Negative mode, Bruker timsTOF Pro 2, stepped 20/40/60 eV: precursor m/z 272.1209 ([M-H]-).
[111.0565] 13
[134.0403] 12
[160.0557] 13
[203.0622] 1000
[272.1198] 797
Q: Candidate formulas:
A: C15H16FN3O (+1.6 ppm), C15H19N3S (-6.6 ppm), C11H22ClF2NO2 (-9.3 ppm); 16 CHNOPSFCl formulas within 10 ppm
Q: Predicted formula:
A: C15H16FN3O
Q: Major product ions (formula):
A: 203.0622 C11H8FN2O-
Q: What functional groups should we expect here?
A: amide, nitrile, benzene ring, indole, aryl fluoride
Q: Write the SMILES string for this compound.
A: CC(C)(C#N)C(=O)NCCc1c[nH]c2cc(F)ccc12
Q: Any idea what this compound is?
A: 2-cyano-N-[2-(6-fluoro-1H-indol-3-yl)ethyl]-2,2-dimethylacetamide
